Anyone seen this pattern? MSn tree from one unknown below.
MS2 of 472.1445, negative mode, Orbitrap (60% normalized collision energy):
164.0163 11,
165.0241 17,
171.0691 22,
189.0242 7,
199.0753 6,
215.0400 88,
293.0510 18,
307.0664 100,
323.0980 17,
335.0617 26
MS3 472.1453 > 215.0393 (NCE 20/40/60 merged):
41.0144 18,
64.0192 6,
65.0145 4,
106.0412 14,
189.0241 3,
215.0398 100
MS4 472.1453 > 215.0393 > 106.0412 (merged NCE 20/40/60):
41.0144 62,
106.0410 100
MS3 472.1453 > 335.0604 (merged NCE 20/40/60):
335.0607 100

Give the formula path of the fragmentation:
C25H22N5O3S- -(C15H15NO3)-> C10H7N4S-
C25H22N5O3S- -(C8H11NO)-> C17H11N4O2S-
Precursor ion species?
[M-H]-
Neutral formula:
C25H23N5O3S
Structure, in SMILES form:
COc1ccc(NC(=O)C2=C(C)Nc3nc(-c4cccs4)nn3C2c2ccccc2OC)cc1
